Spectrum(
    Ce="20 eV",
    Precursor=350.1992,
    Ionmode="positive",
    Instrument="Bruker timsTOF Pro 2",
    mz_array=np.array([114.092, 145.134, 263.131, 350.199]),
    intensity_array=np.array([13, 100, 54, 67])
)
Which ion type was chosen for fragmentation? [M+H]+. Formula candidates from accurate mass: C17H24FN5O2 (+1.5 ppm), C16H29ClFN3O2 (-3.8 ppm), C20H23N5O (+4.8 ppm); 29 CHNOPSFCl formulas within 10 ppm. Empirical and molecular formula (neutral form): C17H24FN5O2. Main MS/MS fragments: 263.131 C13H16FN4O+, 145.134 C7H17N2O+, 114.092 C6H12NO+. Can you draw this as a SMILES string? c1ccc(F)c(C#N)c1NCCNC(=O)N(C)CCN1CCOCC1.
